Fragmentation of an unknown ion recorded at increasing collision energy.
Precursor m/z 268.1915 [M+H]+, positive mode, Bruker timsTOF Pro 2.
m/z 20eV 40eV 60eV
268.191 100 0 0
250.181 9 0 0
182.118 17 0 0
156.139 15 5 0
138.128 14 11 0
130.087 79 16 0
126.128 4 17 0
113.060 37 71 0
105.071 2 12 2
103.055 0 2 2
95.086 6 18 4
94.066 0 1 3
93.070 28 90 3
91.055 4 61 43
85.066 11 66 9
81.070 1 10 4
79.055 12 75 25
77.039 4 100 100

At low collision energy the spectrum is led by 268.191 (C15H26NO3+); at high energy, 77.039 (C6H5+) takes over.
1. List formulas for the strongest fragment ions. 182.118 C10H16NO2+, 156.139 C9H18NO+, 138.128 C9H16N+, 130.087 C6H12NO2+, 126.128 C8H16N+, 113.060 C6H9O2+, 105.071 C8H9+, 95.086 C7H11+
2. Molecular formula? C15H25NO3
3. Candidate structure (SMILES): O=C(NC(C1CC1)C(CO)C1CC1)C1CCCOC1
